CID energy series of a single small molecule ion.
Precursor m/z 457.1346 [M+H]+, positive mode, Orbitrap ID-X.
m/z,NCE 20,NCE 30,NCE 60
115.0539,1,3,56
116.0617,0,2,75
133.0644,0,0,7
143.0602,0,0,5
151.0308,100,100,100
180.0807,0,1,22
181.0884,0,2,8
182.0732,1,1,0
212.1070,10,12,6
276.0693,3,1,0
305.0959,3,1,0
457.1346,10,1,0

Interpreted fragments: 151.0308 C9H8Cl+, 116.0617 C9H8+, 115.0539 C9H7+
Provide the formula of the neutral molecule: C24H25ClN2O3S
Assigned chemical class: Benzene and substituted derivatives / Sulfanilides
Putative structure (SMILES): c1cc(Cl)ccc1C=CCN(C)Cc1ccccc1NS(=O)(=O)c1ccc(OC)cc1
Name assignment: kn-92
